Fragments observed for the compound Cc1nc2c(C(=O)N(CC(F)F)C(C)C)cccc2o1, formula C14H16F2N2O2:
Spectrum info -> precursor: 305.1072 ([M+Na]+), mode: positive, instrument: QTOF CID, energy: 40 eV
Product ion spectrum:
  m=263.1208;h=0.02 "C14H16FN2O2+"
  m=221.0720;h=0.09 "C11H10FN2O2+"
  m=201.0659;h=0.48 "C11H9N2O2+"
  m=173.0713;h=1.00 "C10H9N2O+"
  m=146.0602;h=0.45
  m=132.0457;h=0.03
Collision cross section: 165.0
